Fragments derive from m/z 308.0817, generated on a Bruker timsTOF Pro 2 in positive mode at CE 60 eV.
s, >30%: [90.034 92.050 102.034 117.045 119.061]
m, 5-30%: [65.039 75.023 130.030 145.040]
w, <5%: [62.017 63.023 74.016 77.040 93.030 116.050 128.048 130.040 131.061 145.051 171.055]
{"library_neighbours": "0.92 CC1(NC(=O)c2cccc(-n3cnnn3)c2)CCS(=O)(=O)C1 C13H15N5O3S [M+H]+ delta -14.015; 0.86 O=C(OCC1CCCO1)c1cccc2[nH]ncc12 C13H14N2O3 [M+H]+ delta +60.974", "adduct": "[M+H]+", "formula": "C12H13N5O3S", "smiles": "n1nncn1-c1cccc(C(=O)NC2CCS(=O)(=O)C2)c1"}
